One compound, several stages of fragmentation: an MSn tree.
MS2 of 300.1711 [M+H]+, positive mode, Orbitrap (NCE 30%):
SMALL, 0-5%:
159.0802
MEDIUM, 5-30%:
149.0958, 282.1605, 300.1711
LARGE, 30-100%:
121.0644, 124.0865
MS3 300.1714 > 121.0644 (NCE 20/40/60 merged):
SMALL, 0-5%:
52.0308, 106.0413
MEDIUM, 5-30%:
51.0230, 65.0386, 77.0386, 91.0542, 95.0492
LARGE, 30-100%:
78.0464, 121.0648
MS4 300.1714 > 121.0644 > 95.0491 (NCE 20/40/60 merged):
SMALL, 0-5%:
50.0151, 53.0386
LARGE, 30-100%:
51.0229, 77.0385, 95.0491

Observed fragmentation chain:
C17H22N3O2+ -(C9H13N3O)-> C8H9O+ -(C2H2)-> C6H7O+
FORMULA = C17H21N3O2
SMILES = COc1ccc(CC(C)C(=O)Nc2cc(C3CC3)[nH]n2)cc1
